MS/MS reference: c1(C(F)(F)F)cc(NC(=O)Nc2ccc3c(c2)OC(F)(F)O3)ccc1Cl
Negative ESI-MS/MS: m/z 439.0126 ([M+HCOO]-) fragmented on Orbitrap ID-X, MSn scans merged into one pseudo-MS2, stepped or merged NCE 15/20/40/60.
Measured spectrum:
393.0055 (999, C15H7ClF5N2O3-), 193.9984 (877, C7H4ClF3N-), 172.0215 (46, C7H4F2NO2-), 106.0296 (123, C6H4NO-), 78.0347 (39, C5H4N-)
